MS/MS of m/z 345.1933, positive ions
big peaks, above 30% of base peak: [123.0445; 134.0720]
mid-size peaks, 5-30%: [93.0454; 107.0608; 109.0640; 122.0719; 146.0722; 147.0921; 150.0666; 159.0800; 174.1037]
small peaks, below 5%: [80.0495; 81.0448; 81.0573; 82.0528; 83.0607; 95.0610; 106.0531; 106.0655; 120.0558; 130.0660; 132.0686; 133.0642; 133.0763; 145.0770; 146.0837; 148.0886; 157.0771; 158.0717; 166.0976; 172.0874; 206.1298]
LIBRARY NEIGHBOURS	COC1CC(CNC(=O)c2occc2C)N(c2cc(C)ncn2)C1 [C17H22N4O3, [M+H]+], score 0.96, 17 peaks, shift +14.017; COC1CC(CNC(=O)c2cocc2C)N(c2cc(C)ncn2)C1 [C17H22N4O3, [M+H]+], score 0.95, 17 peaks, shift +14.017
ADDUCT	[M+H]+
CANDIDATE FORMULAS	C15H25FN4O4 (+0.1 ppm), C12H30Cl2N6O (+0.6 ppm), C18H24N4O3 (+3.4 ppm); 42 CHNOPSFCl formulas within 10 ppm
FORMULA	C18H24N4O3
FRAGMENTS	174.1037 C10H12N3+; 134.0720 C7H8N3+; 123.0445 C7H7O2+
SMILES	COC1CC(CNC(=O)c2cc(C)c(C)o2)N(c2cc(C)ncn2)C1
INSTRUMENT	Bruker timsTOF Pro 2
COLLISION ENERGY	60 eV
CCS	186.0
